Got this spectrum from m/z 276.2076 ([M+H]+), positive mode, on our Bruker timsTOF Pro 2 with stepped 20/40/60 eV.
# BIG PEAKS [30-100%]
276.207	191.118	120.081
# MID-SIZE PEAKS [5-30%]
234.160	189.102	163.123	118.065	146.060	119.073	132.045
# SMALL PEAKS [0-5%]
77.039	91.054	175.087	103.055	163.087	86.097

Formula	C16H25N3O
Smiles	CCNC(=O)c1ccc(N2CCN(C(C)C)CC2)cc1
